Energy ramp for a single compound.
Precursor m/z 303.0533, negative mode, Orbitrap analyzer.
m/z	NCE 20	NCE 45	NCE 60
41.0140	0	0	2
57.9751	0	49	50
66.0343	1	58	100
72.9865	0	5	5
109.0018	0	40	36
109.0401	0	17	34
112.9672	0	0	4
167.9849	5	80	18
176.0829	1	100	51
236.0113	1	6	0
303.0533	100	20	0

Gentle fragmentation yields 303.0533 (C11H10F3N4OS-) as the main ion, while stronger fragmentation makes 66.0343 (C4H4N-) the main ion.
Precursor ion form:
[M-H]-
Which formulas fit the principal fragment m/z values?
167.9849 C3HF3N3S-, 66.0343 C4H4N-
Anyone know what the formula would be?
C11H11F3N4OS
Give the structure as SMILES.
O=C(CCCn1cccc1)Nc1nnc(C(F)(F)F)s1
